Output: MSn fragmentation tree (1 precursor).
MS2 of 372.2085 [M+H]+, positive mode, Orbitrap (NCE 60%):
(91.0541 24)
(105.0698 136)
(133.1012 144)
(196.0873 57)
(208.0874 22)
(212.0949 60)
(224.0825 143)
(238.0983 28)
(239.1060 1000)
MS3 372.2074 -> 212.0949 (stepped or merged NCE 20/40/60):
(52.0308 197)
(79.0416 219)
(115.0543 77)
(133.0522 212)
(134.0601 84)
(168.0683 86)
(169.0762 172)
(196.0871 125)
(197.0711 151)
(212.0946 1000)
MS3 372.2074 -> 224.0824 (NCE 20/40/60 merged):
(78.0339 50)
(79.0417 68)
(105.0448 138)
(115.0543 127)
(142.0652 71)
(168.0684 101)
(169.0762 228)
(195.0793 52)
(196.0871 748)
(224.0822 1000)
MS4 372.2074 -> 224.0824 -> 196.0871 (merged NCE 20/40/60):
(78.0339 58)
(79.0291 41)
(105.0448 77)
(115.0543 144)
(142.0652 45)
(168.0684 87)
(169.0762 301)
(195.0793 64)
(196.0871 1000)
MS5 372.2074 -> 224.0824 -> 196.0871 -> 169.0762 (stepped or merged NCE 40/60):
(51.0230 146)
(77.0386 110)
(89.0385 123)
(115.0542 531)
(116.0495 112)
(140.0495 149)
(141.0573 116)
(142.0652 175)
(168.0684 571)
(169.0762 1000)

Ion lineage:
C24H26N3O+ -(C11H16)-> C13H10N3O+ -(CO)-> C12H10N3+ -(CHN)-> C11H9N2+
formula: C24H25N3O
class: Phenylbenzimidazoles
smiles: COc1ccc(-n2cnc3cc(NCc4ccc(C(C)C)cc4)ccc32)cc1
